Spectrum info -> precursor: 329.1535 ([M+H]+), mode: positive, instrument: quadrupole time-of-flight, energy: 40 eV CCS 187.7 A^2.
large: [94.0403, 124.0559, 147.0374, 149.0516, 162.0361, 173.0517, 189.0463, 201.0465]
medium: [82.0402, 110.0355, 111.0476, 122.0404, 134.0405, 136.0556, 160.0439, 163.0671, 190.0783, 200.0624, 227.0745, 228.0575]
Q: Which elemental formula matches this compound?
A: C16H17FN6O
Q: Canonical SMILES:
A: CC(C)(C)n1cc(NC(=O)c2cn(-c3ccc(F)cc3)nn2)cn1
